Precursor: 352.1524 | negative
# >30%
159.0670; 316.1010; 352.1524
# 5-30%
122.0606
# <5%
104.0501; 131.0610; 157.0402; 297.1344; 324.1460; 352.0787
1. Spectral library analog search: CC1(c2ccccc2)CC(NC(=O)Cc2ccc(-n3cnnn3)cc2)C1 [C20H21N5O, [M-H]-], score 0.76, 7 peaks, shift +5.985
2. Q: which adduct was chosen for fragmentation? [M-H]-
3. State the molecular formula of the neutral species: C17H19N7O2
4. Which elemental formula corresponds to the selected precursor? C17H18N7O2-
5. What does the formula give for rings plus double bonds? 12
6. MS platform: Orbitrap ID-X
7. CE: NCE 15%
